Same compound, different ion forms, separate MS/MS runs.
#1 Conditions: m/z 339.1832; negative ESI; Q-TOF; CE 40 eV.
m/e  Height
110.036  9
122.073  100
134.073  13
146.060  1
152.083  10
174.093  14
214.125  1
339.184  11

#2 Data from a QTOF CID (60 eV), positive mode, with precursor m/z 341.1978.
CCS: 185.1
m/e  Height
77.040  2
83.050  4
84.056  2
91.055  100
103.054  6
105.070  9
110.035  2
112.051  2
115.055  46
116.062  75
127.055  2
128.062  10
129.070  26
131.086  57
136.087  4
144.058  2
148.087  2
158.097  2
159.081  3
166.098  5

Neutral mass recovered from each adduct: 340.1905 from 339.1832 as [M-H]-, 340.1905 from 341.1978 as [M+H]+.
Which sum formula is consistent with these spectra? C19H24N4O2
Which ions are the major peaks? from the [M+H]+ precursor, 131.086 C10H11+; 129.070 C10H9+; 116.062 C9H8+; 115.055 C9H7+; 91.055 C7H7+
What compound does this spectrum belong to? 2-cyclopropyl-5-methyl-N-{[(2S,3S)-2-(5-methyl-4H-1,2,4-triazol-3-yl)oxolan-3-yl]methyl}benzamide
Structural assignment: C1CC1c1ccc(C)cc1C(=O)NCC1CCOC1c1nnc(C)[nH]1
